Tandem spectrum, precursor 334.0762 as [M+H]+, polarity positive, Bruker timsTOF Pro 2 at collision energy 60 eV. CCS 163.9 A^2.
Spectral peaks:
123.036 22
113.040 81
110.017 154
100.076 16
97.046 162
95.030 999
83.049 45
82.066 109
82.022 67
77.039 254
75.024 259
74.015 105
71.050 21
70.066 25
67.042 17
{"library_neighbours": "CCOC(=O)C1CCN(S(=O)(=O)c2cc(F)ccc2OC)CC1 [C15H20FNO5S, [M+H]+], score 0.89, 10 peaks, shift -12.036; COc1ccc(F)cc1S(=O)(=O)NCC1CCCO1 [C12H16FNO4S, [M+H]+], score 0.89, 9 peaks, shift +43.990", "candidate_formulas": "C11H16ClF4N3S (-0.1 ppm), C13H16FNO6S (+2.1 ppm), C10H13F5N3O2P (+7.1 ppm); 77 CHNOPSFCl formulas within 10 ppm", "formula": "C13H16FNO6S", "fragments": "113.040 C6H6FO+; 110.017 C6H3FO+; 97.046 C6H6F+; 95.030 C6H4F+; 82.066 C5H8N+; 82.022 C5H3F+; 77.039 C6H5+; 74.015 C6H2+", "groups": "carboxylic acid, methoxy, sulfonamide, benzene ring, aryl fluoride", "smiles": "COc1ccc(F)cc1S(=O)(=O)NC(C(=O)O)C1CCOC1"}
